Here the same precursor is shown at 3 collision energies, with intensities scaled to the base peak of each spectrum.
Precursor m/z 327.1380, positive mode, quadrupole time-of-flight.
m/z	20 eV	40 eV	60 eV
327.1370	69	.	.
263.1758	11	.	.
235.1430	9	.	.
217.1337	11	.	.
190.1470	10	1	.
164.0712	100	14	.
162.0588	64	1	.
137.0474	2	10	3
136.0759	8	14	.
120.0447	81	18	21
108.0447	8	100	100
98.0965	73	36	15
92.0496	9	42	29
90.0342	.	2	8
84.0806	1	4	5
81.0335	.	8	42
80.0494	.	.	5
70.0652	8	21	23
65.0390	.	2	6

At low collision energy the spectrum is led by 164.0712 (C9H10NO2+); at high energy, 108.0447 (C6H6NO+) takes over.
Question: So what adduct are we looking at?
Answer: [M+H]+
Question: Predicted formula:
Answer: C15H22N2O4S
Question: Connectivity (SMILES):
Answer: CCOC(=O)c1ccc(NS(=O)(=O)N2CCCCCC2)cc1
Question: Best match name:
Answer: ethyl 4-[(azepane-1-sulfonyl)amino]benzoate
